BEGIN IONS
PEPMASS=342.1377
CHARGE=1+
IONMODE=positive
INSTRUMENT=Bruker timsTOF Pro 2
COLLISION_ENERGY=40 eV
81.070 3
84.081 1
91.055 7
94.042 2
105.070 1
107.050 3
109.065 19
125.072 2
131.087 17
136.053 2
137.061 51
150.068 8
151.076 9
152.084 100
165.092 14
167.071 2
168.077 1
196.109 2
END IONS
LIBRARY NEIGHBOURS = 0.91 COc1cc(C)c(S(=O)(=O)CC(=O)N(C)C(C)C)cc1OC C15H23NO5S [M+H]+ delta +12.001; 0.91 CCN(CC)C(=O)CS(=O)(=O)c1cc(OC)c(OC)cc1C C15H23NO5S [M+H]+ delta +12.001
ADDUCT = [M+H]+
CANDIDATE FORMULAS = C16H23NO5S (+2.1 ppm), C14H26ClFNO3P (-5.5 ppm), C12H25ClN3O4P (+9.7 ppm); 53 CHNOPSFCl formulas within 10 ppm
FORMULA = C16H23NO5S
FRAGMENTS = 152.084 C9H12O2+; 151.076 C9H11O2+; 150.068 C9H10O2+; 137.061 C8H9O2+; 109.065 C7H9O+; 91.055 C7H7+
SMILES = COc1cc(C)c(S(=O)(=O)CC(=O)NC2CCCC2)cc1OC
